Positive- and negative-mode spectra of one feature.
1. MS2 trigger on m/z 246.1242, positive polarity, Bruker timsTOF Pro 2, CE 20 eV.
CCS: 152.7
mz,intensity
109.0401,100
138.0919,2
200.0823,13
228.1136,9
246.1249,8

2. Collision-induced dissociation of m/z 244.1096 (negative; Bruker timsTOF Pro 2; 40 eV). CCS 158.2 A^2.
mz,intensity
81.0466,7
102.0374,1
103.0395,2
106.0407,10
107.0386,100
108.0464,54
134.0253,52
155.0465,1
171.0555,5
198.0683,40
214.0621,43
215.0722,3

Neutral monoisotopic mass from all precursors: 245.1169 from 246.1242 as [M+H]+, 245.1169 from 244.1096 as [M-H]-.
- Composition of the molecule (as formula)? C13H15N3O2
- What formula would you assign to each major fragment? from the [M-H]- precursor, 214.0621 C11H8N3O2-; 198.0683 C11H8N3O-; 134.0253 C7H4NO2-; 108.0464 C6H6NO-; 107.0386 C6H5NO-
- Name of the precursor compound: N-(2-ethoxyphenyl)-3-methyl-1H-pyrazole-5-carboxamide
- Please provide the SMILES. CCOc1ccccc1NC(=O)c1cc(C)n[nH]1
